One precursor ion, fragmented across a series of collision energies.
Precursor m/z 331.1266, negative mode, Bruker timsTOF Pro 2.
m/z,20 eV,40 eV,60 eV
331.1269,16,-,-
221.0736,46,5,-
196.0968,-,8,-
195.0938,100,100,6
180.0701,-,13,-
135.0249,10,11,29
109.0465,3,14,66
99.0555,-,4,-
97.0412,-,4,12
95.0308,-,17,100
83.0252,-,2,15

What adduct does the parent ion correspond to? [M-H]-. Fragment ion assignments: 221.0736 C11H10FN2O2-; 195.0938 C10H12FN2O-; 180.0701 C9H9FN2O-; 135.0249 C8H4FO-; 97.0412 C4H5N2O-; 83.0252 C3H3N2O-. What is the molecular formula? C18H18F2N2O2. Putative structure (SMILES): CC(NC(=O)CNC(=O)Cc1cccc(F)c1)c1ccc(F)cc1.
